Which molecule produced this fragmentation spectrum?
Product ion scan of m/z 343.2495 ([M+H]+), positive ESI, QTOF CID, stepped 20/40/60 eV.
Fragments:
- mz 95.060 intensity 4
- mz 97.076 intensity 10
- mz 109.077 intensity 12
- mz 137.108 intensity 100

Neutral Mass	342.2420
Precursor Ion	C20H31N4O+
Fragments	137.108 C8H13N2+; 109.077 C6H9N2+; 97.076 C5H9N2+
Formula	C20H30N4O
Rdbe	8
Groups	methoxy; secondary amine; aniline nitrogen; benzene ring; piperidine; pyrazole
Name	1-(3-methoxyphenyl)-N-{[1-methyl-3-(propan-2-yl)-1H-pyrazol-4-yl]methyl}piperidin-4-amine
Smiles	C1CC(NCc2cn(C)nc2C(C)C)CCN1c1cccc(OC)c1
